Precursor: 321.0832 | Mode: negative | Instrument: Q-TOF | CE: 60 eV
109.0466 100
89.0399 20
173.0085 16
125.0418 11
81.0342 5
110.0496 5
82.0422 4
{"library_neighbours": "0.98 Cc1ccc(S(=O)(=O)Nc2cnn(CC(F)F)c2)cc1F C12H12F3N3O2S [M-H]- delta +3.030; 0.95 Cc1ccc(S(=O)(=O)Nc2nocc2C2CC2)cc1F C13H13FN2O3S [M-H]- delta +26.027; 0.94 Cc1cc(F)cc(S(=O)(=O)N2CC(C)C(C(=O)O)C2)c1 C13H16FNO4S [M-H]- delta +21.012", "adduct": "[M-H]-", "formula": "C14H15FN4O2S", "smiles": "Cc1cc(F)cc(S(=O)(=O)Nc2ccn(CCCC#N)n2)c1"}
